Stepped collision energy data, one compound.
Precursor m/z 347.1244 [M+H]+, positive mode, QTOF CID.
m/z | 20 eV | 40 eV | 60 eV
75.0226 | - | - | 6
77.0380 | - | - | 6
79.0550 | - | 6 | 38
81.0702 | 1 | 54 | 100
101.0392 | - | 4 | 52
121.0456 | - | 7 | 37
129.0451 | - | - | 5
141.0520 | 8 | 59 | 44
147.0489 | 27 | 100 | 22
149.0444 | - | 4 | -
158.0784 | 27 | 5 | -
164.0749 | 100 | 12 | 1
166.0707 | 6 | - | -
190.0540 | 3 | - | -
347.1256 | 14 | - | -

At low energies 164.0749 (C6H14NO2S+) dominates the spectrum; 81.0702 (C6H9+) does so at high energies.
fragments: 164.0749 C6H14NO2S+, 158.0784 C8H10F2N+, 147.0489 C6H11O2S+, 141.0520 C8H7F2+, 81.0702 C6H9+
formula: C15H20F2N2O3S
smiles: O=C(NCCc1c(F)cccc1F)NCC1CCS(=O)(=O)CC1
